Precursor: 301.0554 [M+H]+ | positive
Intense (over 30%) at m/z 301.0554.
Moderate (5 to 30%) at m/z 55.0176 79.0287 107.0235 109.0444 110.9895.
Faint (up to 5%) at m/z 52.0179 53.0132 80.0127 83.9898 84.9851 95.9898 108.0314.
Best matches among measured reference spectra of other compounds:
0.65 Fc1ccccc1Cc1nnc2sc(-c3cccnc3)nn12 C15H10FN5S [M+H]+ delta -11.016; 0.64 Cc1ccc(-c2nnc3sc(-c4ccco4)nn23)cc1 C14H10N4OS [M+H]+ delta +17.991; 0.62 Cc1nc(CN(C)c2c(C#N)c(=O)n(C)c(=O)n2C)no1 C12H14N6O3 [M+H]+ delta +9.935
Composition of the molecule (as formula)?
C14H9FN4OS
Give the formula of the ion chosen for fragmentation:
C14H10FN4OS+
Note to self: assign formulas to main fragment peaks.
109.0444 C7H6F+
Anyone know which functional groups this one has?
benzene ring, furan, aryl fluoride
Suggested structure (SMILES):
Fc1ccc(Cc2nnc3sc(-c4ccco4)nn23)cc1
Structure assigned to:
3-[(4-fluorophenyl)methyl]-6-(furan-2-yl)-[1,2,4]triazolo[3,4-b][1,3,4]thiadiazole
Instrument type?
Orbitrap ID-X
Collision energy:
stepped or merged NCE 15/20/45/60
